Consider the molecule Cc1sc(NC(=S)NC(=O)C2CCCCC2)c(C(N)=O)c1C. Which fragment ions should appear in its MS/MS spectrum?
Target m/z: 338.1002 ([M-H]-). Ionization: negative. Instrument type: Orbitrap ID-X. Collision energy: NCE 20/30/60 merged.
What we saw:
strong (>30%): 57.9751 [CNS-] 135.0558 169.0438 [C7H9N2OS-] 194.0387 211.0002 [C8H7N2OS2-] 338.1011 [C15H20N3O2S2-]
medium (5-30%): 126.0377 [C6H8NS-] 152.0166 [C7H6NOS-]
